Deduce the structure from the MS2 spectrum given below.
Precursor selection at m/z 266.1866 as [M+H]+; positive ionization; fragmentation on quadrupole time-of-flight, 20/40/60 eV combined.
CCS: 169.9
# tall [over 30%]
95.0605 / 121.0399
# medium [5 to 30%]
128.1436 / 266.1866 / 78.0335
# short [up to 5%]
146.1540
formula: C14H23N3O2
groups: alcohol; urea; pyridine
smiles: CCCC(O)(CCC)CNC(=O)Nc1ccncc1
name: 3-(2-hydroxy-2-propylpentyl)-1-(pyridin-4-yl)urea
